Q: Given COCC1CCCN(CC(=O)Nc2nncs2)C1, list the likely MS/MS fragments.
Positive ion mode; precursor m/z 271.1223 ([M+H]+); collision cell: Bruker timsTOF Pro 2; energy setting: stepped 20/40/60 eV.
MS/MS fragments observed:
High [>30%]: 142.124 [C8H16NO+], 271.123 [C11H19N4O2S+]
Mid [5-30%]: 110.098 [C7H12N+], 170.118 [C9H16NO2+]
